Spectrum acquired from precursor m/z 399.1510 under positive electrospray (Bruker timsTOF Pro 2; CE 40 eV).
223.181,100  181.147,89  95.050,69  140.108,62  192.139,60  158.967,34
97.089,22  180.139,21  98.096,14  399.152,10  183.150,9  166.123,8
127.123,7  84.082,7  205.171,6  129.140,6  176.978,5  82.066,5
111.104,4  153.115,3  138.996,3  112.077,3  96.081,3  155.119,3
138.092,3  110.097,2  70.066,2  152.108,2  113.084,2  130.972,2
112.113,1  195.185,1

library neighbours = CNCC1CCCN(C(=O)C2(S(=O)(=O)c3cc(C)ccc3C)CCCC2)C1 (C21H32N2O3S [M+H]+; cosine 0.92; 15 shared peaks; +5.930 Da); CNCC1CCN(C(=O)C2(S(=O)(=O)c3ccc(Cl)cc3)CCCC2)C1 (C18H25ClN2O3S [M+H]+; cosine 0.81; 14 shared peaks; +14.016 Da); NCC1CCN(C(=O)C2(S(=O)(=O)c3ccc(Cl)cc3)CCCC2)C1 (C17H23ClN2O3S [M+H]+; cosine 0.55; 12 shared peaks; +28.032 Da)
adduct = [M+H]+
neutral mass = 398.1431
candidate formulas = C19H27ClN2O3S (+1.6 ppm), C25H19FN2O2 (+1.7 ppm), C12H21F3N8O2S (-5.8 ppm), C14H25ClF2N6OS (-7.5 ppm), C16H26F3N2O2PS (+8.2 ppm); 147 CHNOPSFCl formulas within 10 ppm
formula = C19H27ClN2O3S
fragments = 223.181 C13H23N2O+; 192.139 C12H18NO+; 181.147 C11H19NO+; 140.108 C8H14NO+; 95.050 C6H7O+
smiles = CNCC1CCCN(C(=O)C2(S(=O)(=O)c3ccc(Cl)cc3)CCCC2)C1
